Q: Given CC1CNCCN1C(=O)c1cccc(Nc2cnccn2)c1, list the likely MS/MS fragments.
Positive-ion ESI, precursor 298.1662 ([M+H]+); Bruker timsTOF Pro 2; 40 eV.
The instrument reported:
masses = { 92.0494, 116.0495, 143.0607, 169.0635, 170.0717, 198.0666 };
heights = { 2, 3, 21, 3, 100, 33 };
ann = ["C6H6N+", "C8H6N+", "C9H7N2+", "C12H9O+", "C10H8N3+", "C11H8N3O+"]
